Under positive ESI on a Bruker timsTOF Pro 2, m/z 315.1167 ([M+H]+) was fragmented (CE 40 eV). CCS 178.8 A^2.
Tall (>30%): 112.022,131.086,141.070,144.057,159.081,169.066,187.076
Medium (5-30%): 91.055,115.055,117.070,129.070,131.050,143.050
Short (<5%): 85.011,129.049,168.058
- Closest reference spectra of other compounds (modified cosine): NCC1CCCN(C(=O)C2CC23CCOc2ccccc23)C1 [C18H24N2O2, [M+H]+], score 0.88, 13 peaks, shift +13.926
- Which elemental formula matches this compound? C17H18N2O2S
- For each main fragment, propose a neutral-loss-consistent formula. 187.076 C12H11O2+; 169.066 C12H9O+; 159.081 C11H11O+; 144.057 C10H8O+; 141.070 C11H9+; 131.086 C10H11+; 115.055 C9H7+; 112.022 C5H6NS+
- Annotation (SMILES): Cc1cnc(CNC(=O)C2CC23CCOc2ccccc23)s1
- Compound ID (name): N-[(5-methyl-1,3-thiazol-2-yl)methyl]-2,3-dihydrospiro[1-benzopyran-4,1'-cyclopropane]-3'-carboxamide
